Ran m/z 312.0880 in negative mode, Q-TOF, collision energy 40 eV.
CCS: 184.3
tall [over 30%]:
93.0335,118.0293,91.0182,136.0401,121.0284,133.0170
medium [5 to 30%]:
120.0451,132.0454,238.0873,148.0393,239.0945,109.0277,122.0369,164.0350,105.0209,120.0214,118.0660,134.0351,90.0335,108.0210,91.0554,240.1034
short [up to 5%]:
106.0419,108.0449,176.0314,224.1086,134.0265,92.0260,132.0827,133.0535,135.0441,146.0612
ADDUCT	[M-H]-
NEUTRAL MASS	313.0950
FORMULA	C17H15NO5
GROUPS	carboxylic acid, amide, benzene ring
SMILES	c1(C(=O)NCCc2ccc(C(=O)O)cc2)cccc2c1OCO2
